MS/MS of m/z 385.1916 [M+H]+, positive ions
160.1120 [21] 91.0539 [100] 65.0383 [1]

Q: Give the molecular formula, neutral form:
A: C25H24N2O2
Q: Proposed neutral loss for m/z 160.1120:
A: C14H11NO2
Q: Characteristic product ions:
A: 91.0539 = benzyl/tropylium
Q: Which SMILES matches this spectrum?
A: O=C(c1ccccc1)c1ccccc1NC(=O)C1CCCN1Cc1ccccc1
Q: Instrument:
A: Orbitrap ID-X
Q: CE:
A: 60% (normalized)
